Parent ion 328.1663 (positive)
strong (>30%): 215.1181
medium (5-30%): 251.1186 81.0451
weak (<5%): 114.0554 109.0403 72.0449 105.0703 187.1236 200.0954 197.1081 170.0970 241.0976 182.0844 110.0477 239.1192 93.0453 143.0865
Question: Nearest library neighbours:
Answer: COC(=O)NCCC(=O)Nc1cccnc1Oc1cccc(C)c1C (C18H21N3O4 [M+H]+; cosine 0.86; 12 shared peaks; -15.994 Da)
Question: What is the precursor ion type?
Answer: [M+H]+
Question: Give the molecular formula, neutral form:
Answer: C18H21N3O3
Question: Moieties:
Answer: amide, benzene ring, pyridine
Question: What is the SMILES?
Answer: c1(Oc2ncccc2NC(=O)CCNC(C)=O)cccc(C)c1C
Question: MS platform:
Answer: Bruker timsTOF Pro 2
Question: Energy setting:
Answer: 40 eV
Question: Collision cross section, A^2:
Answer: 178.1
